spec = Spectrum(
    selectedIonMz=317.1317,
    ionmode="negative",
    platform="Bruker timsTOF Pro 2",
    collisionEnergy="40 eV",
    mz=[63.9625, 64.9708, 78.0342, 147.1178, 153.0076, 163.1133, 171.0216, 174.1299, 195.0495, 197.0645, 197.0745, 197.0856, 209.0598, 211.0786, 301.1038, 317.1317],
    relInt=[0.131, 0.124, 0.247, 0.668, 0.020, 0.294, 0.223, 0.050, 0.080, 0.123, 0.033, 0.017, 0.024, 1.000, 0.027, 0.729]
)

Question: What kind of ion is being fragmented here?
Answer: [M-H]-
Question: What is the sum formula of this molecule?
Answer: C17H22N2O2S
Question: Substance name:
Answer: 5-tert-butyl-2-methyl-N-[(pyridin-3-yl)methyl]benzene-1-sulfonamide
Question: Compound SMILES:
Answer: Cc1ccc(C(C)(C)C)cc1S(=O)(=O)NCc1cccnc1
